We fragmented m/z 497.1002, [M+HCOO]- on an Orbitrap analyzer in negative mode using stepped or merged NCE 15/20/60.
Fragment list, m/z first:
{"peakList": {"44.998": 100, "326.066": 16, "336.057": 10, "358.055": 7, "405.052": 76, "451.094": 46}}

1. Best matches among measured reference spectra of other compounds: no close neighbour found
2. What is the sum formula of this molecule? C21H19F3N2O4S
3. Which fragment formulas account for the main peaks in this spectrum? 451.094 C21H18F3N2O4S-, 44.998 CHO2-
4. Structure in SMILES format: CCOC(=O)Cn1nc(C(F)(F)F)cc1-c1ccc(-c2cccc(S(C)(=O)=O)c2)cc1
5. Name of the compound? Rovazolac
